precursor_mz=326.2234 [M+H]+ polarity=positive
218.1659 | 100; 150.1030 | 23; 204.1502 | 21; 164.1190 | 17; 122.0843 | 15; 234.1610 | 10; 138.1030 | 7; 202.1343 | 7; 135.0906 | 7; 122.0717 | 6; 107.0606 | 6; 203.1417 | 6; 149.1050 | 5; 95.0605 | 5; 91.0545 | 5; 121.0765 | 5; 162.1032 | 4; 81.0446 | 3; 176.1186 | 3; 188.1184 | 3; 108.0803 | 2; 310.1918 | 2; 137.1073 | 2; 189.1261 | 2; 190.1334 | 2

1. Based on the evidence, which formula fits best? C20H27N3O
2. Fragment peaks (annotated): 234.1610 C13H20N3O+, 218.1659 C13H20N3+, 204.1502 C12H18N3+, 202.1343 C12H16N3+, 164.1190 C9H14N3+, 150.1030 C8H12N3+, 138.1030 C7H12N3+, 122.0843 C7H10N2+
3. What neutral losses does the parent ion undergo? C7H8 (toluene) to 234.1610
4. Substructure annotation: alcohol, benzene ring, piperidine, pyrimidine
5. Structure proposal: CC(C)c1nccc(N2CCCC(CO)(Cc3ccccc3)C2)n1
6. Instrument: Bruker timsTOF Pro 2
7. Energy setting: 60 eV
8. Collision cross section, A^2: 181.7
